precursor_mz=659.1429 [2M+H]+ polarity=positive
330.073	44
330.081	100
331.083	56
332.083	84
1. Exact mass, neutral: 329.0680
2. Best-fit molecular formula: C15H12ClN5O2
3. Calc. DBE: 12
4. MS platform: Bruker timsTOF Pro 2
5. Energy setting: 20 eV
6. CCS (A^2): 240.3
